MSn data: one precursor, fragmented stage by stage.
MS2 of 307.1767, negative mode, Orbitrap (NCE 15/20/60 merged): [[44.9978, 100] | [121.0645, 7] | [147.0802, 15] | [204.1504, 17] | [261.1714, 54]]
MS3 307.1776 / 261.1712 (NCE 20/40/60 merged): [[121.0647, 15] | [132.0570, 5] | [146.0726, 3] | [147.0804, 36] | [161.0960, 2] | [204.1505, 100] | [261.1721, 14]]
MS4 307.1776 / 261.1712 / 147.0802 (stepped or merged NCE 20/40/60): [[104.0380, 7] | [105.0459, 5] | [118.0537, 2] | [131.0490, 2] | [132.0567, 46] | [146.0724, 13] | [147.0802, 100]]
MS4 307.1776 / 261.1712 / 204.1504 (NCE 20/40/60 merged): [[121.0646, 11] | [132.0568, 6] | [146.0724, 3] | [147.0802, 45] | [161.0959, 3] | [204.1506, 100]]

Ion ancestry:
C15H23N4O3-, minus CH2O2 gives C14H21N4O-, minus C6H12NO gives C8H9N3-
C15H23N4O3-, minus CH2O2 gives C14H21N4O-, minus C2H3NO gives C12H18N3-
1. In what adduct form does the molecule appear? [M+HCOO]-
2. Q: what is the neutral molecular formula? C14H22N4O
3. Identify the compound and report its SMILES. CNC(=O)Nc1cnc(N2CCCCC2C)c(C)c1
